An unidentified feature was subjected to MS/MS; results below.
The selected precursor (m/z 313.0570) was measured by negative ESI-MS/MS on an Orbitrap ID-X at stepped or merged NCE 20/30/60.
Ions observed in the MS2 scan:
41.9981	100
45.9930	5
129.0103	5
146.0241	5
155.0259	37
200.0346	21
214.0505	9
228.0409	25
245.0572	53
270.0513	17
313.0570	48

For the [M-H]- case the neutral comes to 313.0570 + 1.0073 = 314.0643 Da.
5 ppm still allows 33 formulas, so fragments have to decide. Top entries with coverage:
C9H11ClN8O3 0.0 ppm, 100%
C11H14ClF3N2O3 -0.7 ppm, 82%
C9H19ClN4O2S2 +1.5 ppm, 79%
C12H12F2N4O2S -2.0 ppm, 100%
C14H10N4O5 -2.7 ppm, 98%
Candidate C14H10N4O5 preferred (-2.7 ppm, RDBE 12); candidates such as C9H11ClN8O3 achieve the same coverage only with more heteroatom kinds.
Fragment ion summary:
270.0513 C13H8N3O4-, loss of isocyanic acid (CHNO)
228.0409 C11H6N3O3-, loss of C3H3NO2
129.0103 C7HN2O-, loss of C7H8N2O4
45.9930 NO2-, loss of C14H9N3O3
41.9981 CNO-, loss of C13H9N3O4; cyanate
Possible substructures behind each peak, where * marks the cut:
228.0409 *N(*)N=Cc1ccc(-c2ccc([N+](=O)[O-])cc2)o1
The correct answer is dantrolene, C14H10N4O5, SMILES C(=NN1CC(=O)NC1=O)c1ccc(-c2ccc([N+](=O)[O-])cc2)o1.
Class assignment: Organoheterocyclic compounds > Azolidines > Imidazolidines
